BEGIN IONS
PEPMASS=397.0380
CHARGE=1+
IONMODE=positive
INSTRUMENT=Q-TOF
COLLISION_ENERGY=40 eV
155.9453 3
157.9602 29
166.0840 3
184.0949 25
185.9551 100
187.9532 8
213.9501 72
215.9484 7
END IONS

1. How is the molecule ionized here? [M+H]+
2. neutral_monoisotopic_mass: 396.0296
3. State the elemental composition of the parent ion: C14H17BrF3N2O3+
4. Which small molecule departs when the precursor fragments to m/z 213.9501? C7H12F3NO
5. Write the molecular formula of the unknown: C14H16BrF3N2O3
6. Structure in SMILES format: O=C(Cn1cc(Br)ccc1=O)N1CCCC(O)(C(F)(F)F)CC1
